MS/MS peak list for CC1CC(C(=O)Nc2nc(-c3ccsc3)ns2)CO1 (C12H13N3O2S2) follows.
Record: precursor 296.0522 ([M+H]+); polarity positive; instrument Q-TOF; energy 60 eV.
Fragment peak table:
dominant at m/z 108.999, 110.006, 141.978.
intermediate at m/z 75.002, 83.050 [C5H7O+], 114.967, 184.000 [C6H6N3S2+].
minor at m/z 67.055 [C5H7+], 84.003 [C4H4S+].
Collision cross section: 166.3
